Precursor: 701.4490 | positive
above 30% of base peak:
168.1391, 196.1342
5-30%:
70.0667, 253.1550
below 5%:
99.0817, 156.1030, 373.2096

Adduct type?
[2M+H]+
Monoisotopic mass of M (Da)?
350.2206
What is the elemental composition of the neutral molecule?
C19H30N2O4
Can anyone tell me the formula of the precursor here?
C38H61N4O8+
Annotated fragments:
253.1550 C13H21N2O3+, 196.1342 C11H18NO2+, 168.1391 C10H18NO+, 99.0817 C6H11O+, 70.0667 C4H8N+
Which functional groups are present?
carboxylic acid, amide, piperidine, pyrrolidine
Please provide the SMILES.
CC(C)(C)CC(=O)N1CCCC1C(=O)N1CCC2(CC1)CC2C(=O)O
MS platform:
Bruker timsTOF Pro 2
Energy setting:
60 eV
Collision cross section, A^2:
258.8
